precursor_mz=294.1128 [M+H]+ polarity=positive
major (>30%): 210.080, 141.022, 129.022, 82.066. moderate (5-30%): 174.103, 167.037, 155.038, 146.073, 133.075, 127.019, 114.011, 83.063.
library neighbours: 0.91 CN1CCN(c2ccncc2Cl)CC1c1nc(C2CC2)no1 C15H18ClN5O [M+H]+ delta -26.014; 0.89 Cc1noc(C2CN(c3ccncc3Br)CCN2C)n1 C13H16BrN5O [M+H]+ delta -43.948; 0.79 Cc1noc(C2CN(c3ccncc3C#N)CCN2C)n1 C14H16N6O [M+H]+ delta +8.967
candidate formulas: C9H17FN5O3P (+0.7 ppm), C11H21ClN3O2P (-1.6 ppm), C13H16ClN5O (+4.0 ppm), C8H16FN7O2S (-5.1 ppm); 32 CHNOPSFCl formulas within 10 ppm
formula: C13H16ClN5O
fragments: 210.080 C10H13ClN3+; 174.103 C10H12N3+; 167.037 C8H8ClN2+; 155.038 C7H8ClN2+; 141.022 C6H6ClN2+; 133.075 C8H9N2+; 129.022 C5H6ClN2+; 82.066 C5H8N+
smiles: c1cc(N2CCN(C)C(c3nc(C)no3)C2)c(Cl)cn1
instrument: Bruker timsTOF Pro 2
collision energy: 40 eV
ccs: 163.6
